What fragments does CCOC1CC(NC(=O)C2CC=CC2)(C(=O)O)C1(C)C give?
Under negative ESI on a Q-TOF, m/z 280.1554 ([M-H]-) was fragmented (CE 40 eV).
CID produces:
strong (>30%): 122.061 [C7H8NO-] 136.077 [C8H10NO-] 186.113 [C9H16NO3-]
medium (5-30%): 95.050 [C6H7O-] 108.020 [C6H4O2-] 108.043 122.057 180.066 [C9H10NO3-] 190.125 [C12H16NO-] 216.104 [C13H14NO2-]
weak (<5%): 92.050 [C6H6N-] 94.065 [C6H8N-] 121.050 123.043 234.152
